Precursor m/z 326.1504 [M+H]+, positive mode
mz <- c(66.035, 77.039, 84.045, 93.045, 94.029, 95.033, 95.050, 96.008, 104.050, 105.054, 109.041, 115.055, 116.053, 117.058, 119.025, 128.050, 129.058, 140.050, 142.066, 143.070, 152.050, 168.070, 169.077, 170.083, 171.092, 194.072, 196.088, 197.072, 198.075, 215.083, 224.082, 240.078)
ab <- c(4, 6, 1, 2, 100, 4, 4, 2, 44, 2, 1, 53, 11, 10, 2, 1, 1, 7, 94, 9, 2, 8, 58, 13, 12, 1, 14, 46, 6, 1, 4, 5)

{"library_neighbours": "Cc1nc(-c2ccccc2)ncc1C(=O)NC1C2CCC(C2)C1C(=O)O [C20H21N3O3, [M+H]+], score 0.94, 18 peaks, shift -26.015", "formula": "C18H19N3O3", "precursor_ion": "C18H20N3O3+", "fragments": "197.072 C12H9N2O+, 169.077 C11H9N2+, 94.029 C5H4NO+", "diagnostic_ions": "77.039 = phenyl", "rdbe": "11", "groups": "carboxylic acid; amide; benzene ring; pyrimidine", "smiles": "Cc1nc(-c2ccccc2)ncc1C(=O)NC1CCCC1C(=O)O", "instrument": "Bruker timsTOF Pro 2", "collision_energy": "60 eV", "ccs": "182.0"}
